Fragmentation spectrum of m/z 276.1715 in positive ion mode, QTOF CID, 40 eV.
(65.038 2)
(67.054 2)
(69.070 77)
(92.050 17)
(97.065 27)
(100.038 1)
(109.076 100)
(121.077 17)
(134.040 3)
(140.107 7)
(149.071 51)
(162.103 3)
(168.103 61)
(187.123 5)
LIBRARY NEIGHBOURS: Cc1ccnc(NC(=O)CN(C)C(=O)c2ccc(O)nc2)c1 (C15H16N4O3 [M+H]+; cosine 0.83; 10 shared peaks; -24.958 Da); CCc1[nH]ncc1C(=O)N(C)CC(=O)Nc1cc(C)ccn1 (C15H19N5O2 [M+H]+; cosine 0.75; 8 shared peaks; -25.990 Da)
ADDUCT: [M+H]+
FORMULA: C15H21N3O2
FRAGMENTS: 168.103 C9H14NO2+, 149.071 C8H9N2O+, 140.107 C8H14NO+, 121.077 C7H9N2+, 109.076 C6H9N2+, 97.065 C6H9O+, 92.050 C6H6N+, 69.070 C5H9+
NAME: 2-(1-cyclopentyl-N-methylformamido)-N-(4-methylpyridin-2-yl)acetamide
SMILES: Cc1ccnc(NC(=O)CN(C)C(=O)C2CCCC2)c1
